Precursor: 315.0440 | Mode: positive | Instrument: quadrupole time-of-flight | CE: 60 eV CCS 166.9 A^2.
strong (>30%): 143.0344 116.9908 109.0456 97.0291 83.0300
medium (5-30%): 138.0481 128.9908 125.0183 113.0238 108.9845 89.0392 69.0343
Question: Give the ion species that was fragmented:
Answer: [M+H]+
Question: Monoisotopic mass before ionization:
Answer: 314.0357
Question: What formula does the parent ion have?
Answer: C14H13ClFO5+
Question: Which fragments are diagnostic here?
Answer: 109.0456 = fluorobenzyl
Question: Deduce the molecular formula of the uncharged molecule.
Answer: C14H12ClFO5
Question: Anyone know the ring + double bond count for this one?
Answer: 8
Question: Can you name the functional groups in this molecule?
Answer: alcohol, benzene ring, aryl fluoride, aryl chloride
Question: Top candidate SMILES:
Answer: O=c1cc(CO)occ1OCCOc1ccc(F)cc1Cl
